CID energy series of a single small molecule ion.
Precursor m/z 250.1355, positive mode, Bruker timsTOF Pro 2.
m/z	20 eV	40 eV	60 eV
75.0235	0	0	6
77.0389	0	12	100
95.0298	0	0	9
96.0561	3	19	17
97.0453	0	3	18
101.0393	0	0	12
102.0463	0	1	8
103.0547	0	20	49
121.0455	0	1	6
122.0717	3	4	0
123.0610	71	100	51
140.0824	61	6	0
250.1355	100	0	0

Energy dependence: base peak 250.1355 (C13H17FN3O+) at low CE -> 77.0389 (C6H5+) at high CE.
{"adduct": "[M+H]+", "fragments": "140.0824 C6H10N3O+, 123.0610 C8H8F+, 103.0547 C8H7+, 97.0453 C6H6F+, 96.0561 C4H6N3+, 77.0389 C6H5+", "formula": "C13H16FN3O", "smiles": "Cc1cccc(F)c1CNc1ccn(CCO)n1"}
